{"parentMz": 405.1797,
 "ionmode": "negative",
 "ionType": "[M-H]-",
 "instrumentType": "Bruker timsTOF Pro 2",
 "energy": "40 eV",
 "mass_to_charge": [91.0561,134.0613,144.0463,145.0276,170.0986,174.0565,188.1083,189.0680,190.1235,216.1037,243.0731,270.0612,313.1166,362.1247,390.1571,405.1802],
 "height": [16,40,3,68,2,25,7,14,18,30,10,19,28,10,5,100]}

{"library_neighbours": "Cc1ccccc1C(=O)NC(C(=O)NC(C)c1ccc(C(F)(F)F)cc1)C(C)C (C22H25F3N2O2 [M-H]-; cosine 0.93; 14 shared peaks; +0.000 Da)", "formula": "C22H25F3N2O2", "fragments": "216.1037 C13H14NO2-, 145.0276 C7H4F3-, 134.0613 C8H8NO-", "groups": "amide, benzene ring, trifluoromethyl", "smiles": "Cc1ccccc1C(=O)NC(C(=O)NC(C)c1cccc(C(F)(F)F)c1)C(C)C"}
